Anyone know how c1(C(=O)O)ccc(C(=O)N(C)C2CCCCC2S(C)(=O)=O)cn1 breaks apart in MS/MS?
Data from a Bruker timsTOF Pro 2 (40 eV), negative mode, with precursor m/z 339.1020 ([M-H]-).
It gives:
78.9862 : 1.00 CH3O2S-, 78.0352 : 0.47 C5H4N-, 135.0568 : 0.43 C7H7N2O-, 135.0334 : 0.20 C7H5NO2-, 63.9626 : 0.12 O2S-, 120.0456 : 0.05 C7H6NO-, 133.0412 : 0.02 C7H5N2O-, 215.1178 : 0.02 C13H15N2O-, 134.0501 : 0.02 C7H6N2O-, 145.0319 : 0.02 C6H9O2S-
CCS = 188.4
